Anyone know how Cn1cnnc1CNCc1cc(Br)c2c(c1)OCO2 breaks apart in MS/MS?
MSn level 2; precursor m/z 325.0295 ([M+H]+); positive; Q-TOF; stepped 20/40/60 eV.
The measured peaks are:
78.048 5 C6H6+
84.057 6 C3H6N3+
154.950 6 C6H4Br+
156.965 2 C6H6Br+
182.945 5 C7H4BrO+
212.955 100 C8H6BrO2+
325.030 8 C12H14BrN4O2+
Ion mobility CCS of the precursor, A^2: 157.4
